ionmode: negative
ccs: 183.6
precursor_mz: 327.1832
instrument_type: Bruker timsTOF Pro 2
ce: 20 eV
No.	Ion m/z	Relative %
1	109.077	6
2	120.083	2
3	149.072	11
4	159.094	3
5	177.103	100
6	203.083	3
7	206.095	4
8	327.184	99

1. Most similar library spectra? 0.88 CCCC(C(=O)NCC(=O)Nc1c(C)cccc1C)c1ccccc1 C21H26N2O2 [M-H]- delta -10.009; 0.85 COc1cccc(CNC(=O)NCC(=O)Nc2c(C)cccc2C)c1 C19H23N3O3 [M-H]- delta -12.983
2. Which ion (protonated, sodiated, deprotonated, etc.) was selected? [M-H]-
3. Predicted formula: C18H24N4O2
4. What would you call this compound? N-{[(2,6-dimethylphenyl)carbamoyl]methyl}-2-[2-(propan-2-yl)-1H-imidazol-1-yl]acetamide
5. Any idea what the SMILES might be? Cc1cccc(C)c1NC(=O)CNC(=O)Cn1ccnc1C(C)C
